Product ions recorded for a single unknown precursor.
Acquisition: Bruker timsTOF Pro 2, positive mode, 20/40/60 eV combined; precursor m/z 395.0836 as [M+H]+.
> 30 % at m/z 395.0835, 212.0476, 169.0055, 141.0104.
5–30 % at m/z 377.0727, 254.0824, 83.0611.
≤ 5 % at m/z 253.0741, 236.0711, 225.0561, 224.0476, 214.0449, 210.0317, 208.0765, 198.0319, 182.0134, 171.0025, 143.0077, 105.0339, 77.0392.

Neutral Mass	394.0754
Fragments	377.0727 C18H18ClN2O3S+, 253.0741 C12H14ClN2O2+, 212.0476 C10H11ClNO2+, 198.0319 C9H9ClNO2+, 169.0055 C8H6ClO2+, 141.0104 C7H6ClO+, 83.0611 C4H7N2+, 77.0392 C6H5+
Neutral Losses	H2O (water) to 377.0727
Diagnostic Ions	105.0339 = benzoyl; 77.0392 = phenyl
Formula	C18H19ClN2O4S
Smiles	C1CN(S(=O)(=O)c2ccccc2)CCN1Cc1ccc(C(=O)O)c(Cl)c1
Name	4-{[4-(benzenesulfonyl)piperazin-1-yl]methyl}-2-chlorobenzoic acid
